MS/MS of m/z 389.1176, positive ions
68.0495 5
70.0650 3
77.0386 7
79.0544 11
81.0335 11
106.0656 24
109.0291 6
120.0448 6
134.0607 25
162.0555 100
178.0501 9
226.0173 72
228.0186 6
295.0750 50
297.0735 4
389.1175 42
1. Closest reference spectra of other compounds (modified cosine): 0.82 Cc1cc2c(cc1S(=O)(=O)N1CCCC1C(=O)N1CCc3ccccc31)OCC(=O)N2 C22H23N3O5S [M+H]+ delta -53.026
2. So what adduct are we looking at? [M+H]+
3. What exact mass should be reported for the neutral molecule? 388.1093
4. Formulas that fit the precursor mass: C19H20N2O5S (+2.7 ppm), C16H18F2N2O7 (+5.5 ppm), C11H19F3N6O4S (-9.6 ppm); 159 CHNOPSFCl formulas within 10 ppm
5. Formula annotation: C19H20N2O5S
6. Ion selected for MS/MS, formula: C19H21N2O5S+
7. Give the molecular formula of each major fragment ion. 295.0750 C13H15N2O4S+; 226.0173 C9H8NO4S+; 162.0555 C9H8NO2+
8. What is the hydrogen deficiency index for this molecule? 11
9. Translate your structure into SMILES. C1CC(Oc2ccccc2)CN1S(=O)(=O)c1ccc2c(c1)C(=O)NCCO2
10. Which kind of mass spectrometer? Bruker timsTOF Pro 2
11. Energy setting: 20/40/60 eV combined
12. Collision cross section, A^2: 185.4
